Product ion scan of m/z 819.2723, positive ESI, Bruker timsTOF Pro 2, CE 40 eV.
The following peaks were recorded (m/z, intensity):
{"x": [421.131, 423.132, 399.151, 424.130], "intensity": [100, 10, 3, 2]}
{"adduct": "[2M+Na]+", "neutral_mass": "398.1413", "formula": "C20H22N4O3S", "precursor_ion": "C40H44N8NaO6S2+", "rdbe": "12"}
